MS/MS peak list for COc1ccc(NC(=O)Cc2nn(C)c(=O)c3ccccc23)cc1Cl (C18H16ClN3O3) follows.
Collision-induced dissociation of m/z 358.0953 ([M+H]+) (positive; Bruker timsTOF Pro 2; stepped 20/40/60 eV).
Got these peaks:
MZ	height	label
91.054	4	C7H7+
103.054	4
116.050	7	C8H6N+
128.050	4
144.045	6	C9H6NO+
145.052	10
145.076	6	C9H9N2+
146.061	29	C9H8NO+
155.061	15	C10H7N2+
173.072	100	C10H9N2O+
201.066	17	C11H9N2O2+
358.096	10	C18H17ClN3O3+
